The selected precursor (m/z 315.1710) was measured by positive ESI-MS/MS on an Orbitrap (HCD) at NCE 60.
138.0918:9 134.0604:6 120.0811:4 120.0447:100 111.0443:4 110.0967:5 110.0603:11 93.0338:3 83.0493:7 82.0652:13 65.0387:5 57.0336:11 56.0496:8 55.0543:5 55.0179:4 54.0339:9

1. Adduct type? [M+H]+
2. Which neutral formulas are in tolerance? C18H22N2O3 (+2.2 ppm), C16H24F2N2S (+2.9 ppm), C16H27O4P (-3.1 ppm), C15H26ClF3O (+4.1 ppm), C13H23ClN6O (+4.9 ppm); 18 CHNOPSFCl formulas within 5 ppm
3. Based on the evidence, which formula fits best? C18H22N2O3
4. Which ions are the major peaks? 120.0447 C7H6NO+, 110.0603 C6H8NO+, 82.0652 C5H8N+
5. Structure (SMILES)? CCc1noc(CC)c1CC(=O)N1c2ccccc2OCC1C
